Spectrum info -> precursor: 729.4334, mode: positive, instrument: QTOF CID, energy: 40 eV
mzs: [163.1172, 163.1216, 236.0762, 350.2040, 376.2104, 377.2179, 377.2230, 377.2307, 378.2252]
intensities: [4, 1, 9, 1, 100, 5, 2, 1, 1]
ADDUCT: [2M+Na]+
FORMULA: C20H27N5O
GROUPS: tertiary amine; urea; benzene ring; piperazine; pyrrolidine; pyrazole
SMILES: Cc1nn(-c2ccccc2)c(C)c1NC(=O)N1CC2CCCN2CC1C
